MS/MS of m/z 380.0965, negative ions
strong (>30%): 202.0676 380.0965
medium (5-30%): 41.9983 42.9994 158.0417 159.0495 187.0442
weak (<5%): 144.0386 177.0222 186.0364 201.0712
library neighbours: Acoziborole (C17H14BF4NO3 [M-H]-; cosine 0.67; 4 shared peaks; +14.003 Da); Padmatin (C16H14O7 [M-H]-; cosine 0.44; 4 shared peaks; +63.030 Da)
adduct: [M-H]-
neutral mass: 381.1051
formula: C19H17BClN3O3
precursor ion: C19H16BClN3O3-
diagnostic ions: 41.9983 = cyanate
smiles: CC1(C)OB(O)c2cc(NC(=O)c3ccc(-n4cccn4)cc3Cl)ccc21
instrument: Orbitrap ID-X, MSn scans merged into one pseudo-MS2
collision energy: NCE 20/30/40/60 merged
